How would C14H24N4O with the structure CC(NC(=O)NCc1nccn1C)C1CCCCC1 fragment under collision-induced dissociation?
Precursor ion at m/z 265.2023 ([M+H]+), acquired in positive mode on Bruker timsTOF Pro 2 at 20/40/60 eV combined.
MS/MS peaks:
[95.0612,100%] [C5H7N2+],
[112.0881,33%] [C5H10N3+],
[138.0675,38%] [C6H8N3O+],
[265.2027,3%] [C14H25N4O+]
